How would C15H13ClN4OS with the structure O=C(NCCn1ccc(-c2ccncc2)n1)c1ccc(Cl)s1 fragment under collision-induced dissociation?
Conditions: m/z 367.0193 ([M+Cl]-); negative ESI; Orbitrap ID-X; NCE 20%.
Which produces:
medium (5-30%):
144.0558 [C8H6N3-], 213.0774 [C11H9N4O-]
strong (30-100%):
331.0416 [C15H12ClN4OS-]
